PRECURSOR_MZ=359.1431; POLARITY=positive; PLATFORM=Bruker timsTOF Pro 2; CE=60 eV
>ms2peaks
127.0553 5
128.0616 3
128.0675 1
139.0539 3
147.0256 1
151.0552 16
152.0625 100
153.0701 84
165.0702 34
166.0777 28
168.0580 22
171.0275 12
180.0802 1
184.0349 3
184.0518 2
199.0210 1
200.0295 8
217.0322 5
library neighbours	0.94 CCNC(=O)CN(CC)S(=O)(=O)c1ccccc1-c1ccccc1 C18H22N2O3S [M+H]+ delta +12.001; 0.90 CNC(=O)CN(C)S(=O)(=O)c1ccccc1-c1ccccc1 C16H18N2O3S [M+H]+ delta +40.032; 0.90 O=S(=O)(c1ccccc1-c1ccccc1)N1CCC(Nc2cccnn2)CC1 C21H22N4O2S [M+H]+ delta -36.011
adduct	[M+H]+
neutral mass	358.1351
candidate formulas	C19H22N2O3S (+2.0 ppm), C9H23FN8O2S2 (-3.1 ppm), C15H28ClFO4S (-6.3 ppm), C10H21F2N6O4P (+7.9 ppm), C8H19F5N6O4 (-8.3 ppm); 91 CHNOPSFCl formulas within 10 ppm
formula	C19H22N2O3S
groups	amide, sulfonamide, benzene ring
smiles	NC(=O)CN(C1CCCC1)S(=O)(=O)c1ccccc1-c1ccccc1
